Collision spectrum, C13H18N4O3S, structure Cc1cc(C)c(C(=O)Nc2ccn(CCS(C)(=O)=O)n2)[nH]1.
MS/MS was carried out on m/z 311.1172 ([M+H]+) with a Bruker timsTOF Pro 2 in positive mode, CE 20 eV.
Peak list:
| m/z | rel. int. | ion |
|---|---|---|
| 96.0812 | 56 | C6H10N+ |
| 107.0166 | 21 | C3H7O2S+ |
| 122.0605 | 113 | C7H8NO+ |
| 190.0650 | 284 | C6H12N3O2S+ |
| 216.0443 | 999 | C7H10N3O3S+ |
| 293.1073 | 22 | C13H17N4O2S+ |
| 311.1176 | 86 | C13H19N4O3S+ |
Collision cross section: 171.9
